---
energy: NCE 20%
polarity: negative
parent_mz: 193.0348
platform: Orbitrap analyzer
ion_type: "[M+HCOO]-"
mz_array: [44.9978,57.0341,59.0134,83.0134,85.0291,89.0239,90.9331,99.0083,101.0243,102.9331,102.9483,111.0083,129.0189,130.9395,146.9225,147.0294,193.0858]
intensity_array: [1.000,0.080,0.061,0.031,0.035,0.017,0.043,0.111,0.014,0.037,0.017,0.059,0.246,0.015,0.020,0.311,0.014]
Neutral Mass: 148.0372
Precursor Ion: C6H9O7-
Fragments: 147.0294 C5H7O5-, 129.0189 C5H5O4-, 111.0083 C5H3O3-, 99.0083 C4H3O3-, 85.0291 C4H5O2-, 59.0134 C2H3O2-, 57.0341 C3H5O-, 44.9978 CHO2-
Neutral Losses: CH2O2 (formic acid from the adduct) to 147.0294
Diagnostic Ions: 59.0134 = acetate or sugar cross-ring ion
Formula: C5H8O5
Rdbe: 2
Class: Organooxygen compounds / Carbohydrates and carbohydrate conjugates
Np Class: Carbohydrates > Saccharides > Monosaccharides
Groups: lactone, alcohol
Smiles: O=C1OC(CO)C(O)C1O
Name: D-Ribono-1,4-lactone
Reported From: Austrocedrus chilensis
